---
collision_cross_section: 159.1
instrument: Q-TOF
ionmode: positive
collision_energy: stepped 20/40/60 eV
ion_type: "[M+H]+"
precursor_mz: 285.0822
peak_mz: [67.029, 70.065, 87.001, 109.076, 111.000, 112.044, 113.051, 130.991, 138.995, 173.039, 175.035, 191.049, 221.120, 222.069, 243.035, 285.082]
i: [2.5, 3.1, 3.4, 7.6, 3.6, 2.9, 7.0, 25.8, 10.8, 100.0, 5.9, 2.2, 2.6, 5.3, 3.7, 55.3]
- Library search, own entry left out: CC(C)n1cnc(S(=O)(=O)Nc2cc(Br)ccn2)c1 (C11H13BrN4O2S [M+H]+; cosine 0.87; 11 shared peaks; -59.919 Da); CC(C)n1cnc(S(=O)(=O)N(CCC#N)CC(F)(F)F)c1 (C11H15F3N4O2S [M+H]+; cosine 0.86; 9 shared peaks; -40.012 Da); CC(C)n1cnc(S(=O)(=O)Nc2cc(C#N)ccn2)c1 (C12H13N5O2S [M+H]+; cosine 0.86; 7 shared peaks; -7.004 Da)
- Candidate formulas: C9H7F3N8 (+1.2 ppm), C11H13FN4O2S (+2.1 ppm), C6H8F4N8O (-2.8 ppm), C12H14FN2O3P (+8.2 ppm); 38 CHNOPSFCl formulas within 10 ppm
- Formula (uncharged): C11H13FN4O2S
- Label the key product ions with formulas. 243.035 C8H8FN4O2S+; 173.039 C6H9N2O2S+; 138.995 C5H3N2OS+; 130.991 C3H3N2O2S+; 113.051 C5H6FN2+; 109.076 C6H9N2+; 87.001 C2H3N2S+
- Can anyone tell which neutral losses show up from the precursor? C3H6 (propene) to 243.035
- Key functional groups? sulfonamide; pyridine; imidazole; aryl fluoride
- Elucidated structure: O=S(=O)(Nc1ncccc1F)c1cn(C(C)C)cn1
